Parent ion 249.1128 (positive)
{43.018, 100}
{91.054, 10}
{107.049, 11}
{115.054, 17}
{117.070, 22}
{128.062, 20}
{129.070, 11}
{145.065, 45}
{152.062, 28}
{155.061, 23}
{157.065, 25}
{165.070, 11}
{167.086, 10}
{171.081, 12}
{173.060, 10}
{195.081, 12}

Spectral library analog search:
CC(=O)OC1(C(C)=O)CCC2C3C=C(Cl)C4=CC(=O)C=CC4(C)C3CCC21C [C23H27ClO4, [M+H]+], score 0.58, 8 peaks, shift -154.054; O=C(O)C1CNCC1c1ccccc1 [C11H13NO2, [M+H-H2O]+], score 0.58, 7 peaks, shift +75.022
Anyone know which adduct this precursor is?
[M+H]+
Which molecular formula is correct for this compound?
C14H16O4
Class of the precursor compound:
2-benzopyrans
Annotated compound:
3-(4-Oxopentyl)-8-hydroxy-3,4-dihydro-1H-2-benzopyran-1-one
Give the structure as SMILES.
CC(=O)CCCC1Cc2cccc(O)c2C(=O)O1
MS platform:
Orbitrap ID-X
Collision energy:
NCE 60%
